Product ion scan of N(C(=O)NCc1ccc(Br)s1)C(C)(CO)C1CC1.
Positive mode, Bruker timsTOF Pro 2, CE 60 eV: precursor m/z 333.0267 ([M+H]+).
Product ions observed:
peak, mass, int, Annotation
1, 175.921, 2, 
2, 174.922, 92, C5H4BrS+
3, 138.002, 3, C6H4NOS+
4, 96.003, 100, C5H4S+
5, 94.995, 11, C5H3S+
6, 81.070, 15, C6H9+
7, 79.055, 14, C6H7+
8, 77.038, 4, C6H5+
9, 69.987, 10, 
10, 68.980, 3, 
Collision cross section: 164.3
